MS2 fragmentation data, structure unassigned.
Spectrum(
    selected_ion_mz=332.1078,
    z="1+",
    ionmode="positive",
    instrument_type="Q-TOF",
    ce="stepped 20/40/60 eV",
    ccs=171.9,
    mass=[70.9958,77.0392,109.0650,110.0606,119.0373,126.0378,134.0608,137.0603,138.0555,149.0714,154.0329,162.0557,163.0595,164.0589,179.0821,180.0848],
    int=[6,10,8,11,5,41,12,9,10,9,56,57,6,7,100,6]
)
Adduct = [M+H]+
Fragments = 179.0821 C9H11N2O2+; 149.0714 C8H9N2O+; 137.0603 C8H9O2+; 126.0378 C6H8NS+; 77.0392 C6H5+
Diagnostic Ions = 77.0392 = phenyl
Formula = C16H17N3O3S
Rdbe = 10
Groups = methoxy, benzene ring, thiazole
Smiles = CCc1nc(Cc2nc(COc3ccc(OC)cc3)no2)cs1
